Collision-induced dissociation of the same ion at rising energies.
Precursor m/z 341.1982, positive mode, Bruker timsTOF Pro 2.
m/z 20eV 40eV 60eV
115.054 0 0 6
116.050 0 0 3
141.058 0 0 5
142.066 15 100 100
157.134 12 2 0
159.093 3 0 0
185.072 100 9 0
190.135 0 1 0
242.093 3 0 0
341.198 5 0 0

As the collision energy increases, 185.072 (C11H9N2O+) gives way to 142.066 (C10H8N+) as the dominant ion.
How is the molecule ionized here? [M+H]+
Formula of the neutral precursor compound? C19H24N4O2
Please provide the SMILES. O=C(CNC(=O)NCc1cccc2cccnc12)NC1CCCCC1
